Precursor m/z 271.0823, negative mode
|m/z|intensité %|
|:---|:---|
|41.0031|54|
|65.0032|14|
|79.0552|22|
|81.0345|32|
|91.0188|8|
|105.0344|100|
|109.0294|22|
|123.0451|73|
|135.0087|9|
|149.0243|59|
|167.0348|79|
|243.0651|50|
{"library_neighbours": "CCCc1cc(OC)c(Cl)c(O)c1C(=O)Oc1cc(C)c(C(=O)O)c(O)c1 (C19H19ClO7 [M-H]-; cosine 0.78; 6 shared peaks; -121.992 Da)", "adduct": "[M-H]-", "formula": "C12H16O7", "precursor_ion": "C12H15O7-", "rdbe": "5", "smiles": "Cc1cc(O)cc(O)c1C(=O)OCC(O)C(O)CO", "name": "Montagnetol", "instrument": "Orbitrap ID-X, MSn scans merged into one pseudo-MS2", "collision_energy": "merged NCE 20/30/40/60"}
